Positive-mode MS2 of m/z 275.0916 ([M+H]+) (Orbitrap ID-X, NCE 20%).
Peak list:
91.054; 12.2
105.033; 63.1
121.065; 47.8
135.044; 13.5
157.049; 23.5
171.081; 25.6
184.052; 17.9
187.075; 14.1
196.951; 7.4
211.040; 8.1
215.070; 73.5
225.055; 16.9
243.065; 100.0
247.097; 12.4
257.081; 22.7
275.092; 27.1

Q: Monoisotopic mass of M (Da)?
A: 274.0841
Q: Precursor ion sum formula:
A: C15H15O5+
Q: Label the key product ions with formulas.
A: 243.065 C14H11O4+; 215.070 C13H11O3+; 105.033 C7H5O+
Q: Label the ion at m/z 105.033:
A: C7H5O+
Q: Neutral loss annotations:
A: CH4O (methanol) to 243.065
Q: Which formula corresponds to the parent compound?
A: C15H14O5
Q: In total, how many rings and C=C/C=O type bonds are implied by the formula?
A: 9
Q: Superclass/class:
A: Dihydrofurans / Furanones
Q: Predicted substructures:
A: lactone, methoxy, benzene ring, epoxide
Q: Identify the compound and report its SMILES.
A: COC1=CC(=O)OC1=C(OC)C1OC1c1ccccc1
